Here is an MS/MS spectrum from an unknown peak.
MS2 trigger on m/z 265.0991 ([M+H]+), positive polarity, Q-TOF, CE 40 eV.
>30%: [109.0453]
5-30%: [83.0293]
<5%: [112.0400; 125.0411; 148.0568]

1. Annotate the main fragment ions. 109.0453 C7H6F+
2. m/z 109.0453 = C7H6F+
3. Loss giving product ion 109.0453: C6H8N2O3
4. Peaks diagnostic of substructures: 109.0453 = fluorobenzyl
5. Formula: C13H13FN2O3
6. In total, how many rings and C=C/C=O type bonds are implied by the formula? 8
7. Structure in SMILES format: Cc1cc(OCC(=O)NCc2ccccc2F)no1
